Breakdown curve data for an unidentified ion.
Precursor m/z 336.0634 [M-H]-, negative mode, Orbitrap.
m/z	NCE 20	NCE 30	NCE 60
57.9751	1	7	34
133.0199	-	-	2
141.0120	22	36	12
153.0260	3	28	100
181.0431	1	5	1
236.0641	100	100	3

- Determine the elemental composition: C15H13F2N3O2S
- SMILES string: Cc1cc(=O)n2c(n1)SCC2CC(=O)Nc1ccc(F)c(F)c1
